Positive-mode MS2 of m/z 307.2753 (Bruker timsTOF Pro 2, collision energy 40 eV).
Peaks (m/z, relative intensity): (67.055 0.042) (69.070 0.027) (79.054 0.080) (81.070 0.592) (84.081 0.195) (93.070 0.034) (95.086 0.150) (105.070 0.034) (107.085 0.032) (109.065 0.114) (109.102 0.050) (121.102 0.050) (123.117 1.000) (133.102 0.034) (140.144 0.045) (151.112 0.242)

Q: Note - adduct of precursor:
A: [M+H]+
Q: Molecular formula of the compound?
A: C19H34N2O
Q: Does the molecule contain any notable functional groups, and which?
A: amide; secondary amine; piperidine
Q: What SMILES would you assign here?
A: CC(C)=CC1C(C(=O)NC2CC(C)(C)NC(C)(C)C2)C1(C)C
